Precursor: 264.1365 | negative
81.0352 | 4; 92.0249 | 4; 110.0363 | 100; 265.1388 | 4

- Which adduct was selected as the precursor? [M-H]-
- Based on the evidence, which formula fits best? C13H19N3O3
- Fragment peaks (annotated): 110.0363 C4H4N3O-; 92.0249 C4H2N3-; 81.0352 C5H5O-
- Present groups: ester, amide, methoxy, pyrazole
- Inferred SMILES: C1CCCCC(NC(=O)c2cc[nH]n2)C1C(=O)OC
- Instrument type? Bruker timsTOF Pro 2
- CE: stepped 20/40/60 eV
- CCS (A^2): 165.3
